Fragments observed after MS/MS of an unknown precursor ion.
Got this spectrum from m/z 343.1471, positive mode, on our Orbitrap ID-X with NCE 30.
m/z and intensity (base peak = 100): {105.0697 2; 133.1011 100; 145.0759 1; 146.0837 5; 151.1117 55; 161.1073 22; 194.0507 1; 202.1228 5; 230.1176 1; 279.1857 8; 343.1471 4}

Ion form [M+H]+; neutral M computed as 343.1471 - 1.0073 = 342.1398.
At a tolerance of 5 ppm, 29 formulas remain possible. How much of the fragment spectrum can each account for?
C9H20F2N8O2S +0.1 ppm, 99%
C19H22N2O2S -1.1 ppm, 100%
C12H19FN8OS +3.4 ppm, 96%
C16H23FN2O3S -4.4 ppm, 96%
Candidate C19H22N2O2S preferred (-1.1 ppm, RDBE 10); candidates such as C9H20F2N8O2S achieve the same coverage only with more heteroatom kinds.
My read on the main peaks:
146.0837 C9H10N2+, loss of C10H13O2S
133.1011 C10H13+, loss of C9H10N2O2S
Final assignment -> 5,6-dimethyl-1-[(2,3,5,6-tetramethylphenyl)sulfonyl]-1H-benzimidazole, C19H22N2O2S, Cc1cc2ncn(S(=O)(=O)c3c(C)c(C)cc(C)c3C)c2cc1C
